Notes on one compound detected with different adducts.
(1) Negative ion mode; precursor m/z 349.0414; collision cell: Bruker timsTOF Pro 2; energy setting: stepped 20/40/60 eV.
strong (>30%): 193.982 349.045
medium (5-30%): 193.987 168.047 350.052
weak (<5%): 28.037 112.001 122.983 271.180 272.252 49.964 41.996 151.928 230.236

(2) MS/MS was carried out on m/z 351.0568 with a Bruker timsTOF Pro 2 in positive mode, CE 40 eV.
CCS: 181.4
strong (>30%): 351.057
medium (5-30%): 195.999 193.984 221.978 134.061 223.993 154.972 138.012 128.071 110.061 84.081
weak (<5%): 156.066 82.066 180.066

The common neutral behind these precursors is 350.0487 from 349.0414 as [M-H]-; 350.0495 from 351.0568 as [M+H]+.
Question: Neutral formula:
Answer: C16H15ClN2O3S
Question: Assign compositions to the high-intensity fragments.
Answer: from the [M+H]+ precursor, 223.993 C10H7ClNOS+, 221.978 C10H5ClNOS+, 195.999 C9H7ClNS+, 193.984 C9H5ClNS+, 128.071 C6H10NO2+
Question: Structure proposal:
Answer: O=C(O)C1CCN(C(=O)c2cnc(-c3ccccc3Cl)s2)CC1
